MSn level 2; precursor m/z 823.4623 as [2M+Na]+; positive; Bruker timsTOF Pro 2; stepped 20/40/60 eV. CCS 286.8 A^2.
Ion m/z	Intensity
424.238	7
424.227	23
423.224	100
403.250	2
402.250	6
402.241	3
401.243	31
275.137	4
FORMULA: C23H32N2O4
RDBE: 9
GROUPS: amide, alcohol, benzene ring, pyrrolidine, furan
SMILES: CCc1oc2ccccc2c1C(=O)NC1CN(C(=O)C(C)C(CC)CC)CC1O
